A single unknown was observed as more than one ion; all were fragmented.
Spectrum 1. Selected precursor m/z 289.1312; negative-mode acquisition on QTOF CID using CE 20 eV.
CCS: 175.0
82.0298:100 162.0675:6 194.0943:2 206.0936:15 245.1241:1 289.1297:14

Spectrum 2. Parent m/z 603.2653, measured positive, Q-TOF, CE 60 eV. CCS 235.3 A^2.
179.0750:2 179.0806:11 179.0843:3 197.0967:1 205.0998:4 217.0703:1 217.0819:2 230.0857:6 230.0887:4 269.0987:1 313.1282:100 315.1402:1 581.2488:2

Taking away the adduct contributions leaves 290.1385 from 289.1312 as [M-H]-, 290.1380 from 603.2653 as [2M+Na]+.
1. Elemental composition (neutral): C14H18N4O3
2. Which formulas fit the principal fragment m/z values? from the [2M+Na]+ precursor, 313.1282 C14H18N4NaO3+; 179.0806 C9H11N2O2+
3. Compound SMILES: Cc1cc(CNC(=O)c2n[nH]c3c2CC(C)OC3C)no1
